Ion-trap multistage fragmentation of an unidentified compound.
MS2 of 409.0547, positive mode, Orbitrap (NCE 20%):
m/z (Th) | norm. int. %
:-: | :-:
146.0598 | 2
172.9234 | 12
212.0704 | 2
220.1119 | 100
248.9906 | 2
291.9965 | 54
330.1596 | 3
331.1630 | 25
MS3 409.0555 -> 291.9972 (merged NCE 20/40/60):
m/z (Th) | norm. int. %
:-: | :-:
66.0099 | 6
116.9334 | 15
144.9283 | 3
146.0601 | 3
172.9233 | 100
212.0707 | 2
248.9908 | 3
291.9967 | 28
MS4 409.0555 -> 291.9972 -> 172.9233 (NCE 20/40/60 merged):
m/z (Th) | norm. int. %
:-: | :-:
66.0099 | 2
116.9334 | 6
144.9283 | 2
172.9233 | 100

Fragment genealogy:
C21H18BrN2O2+ -(C8H7N)-> C13H11BrNO2+ -(C8H9N)-> C5H2BrO2+
{"adduct": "[M+H]+", "formula": "C21H17BrN2O2", "smiles": "O=C(NCC(c1ccccc1)c1c[nH]c2ccccc12)c1ccc(Br)o1"}
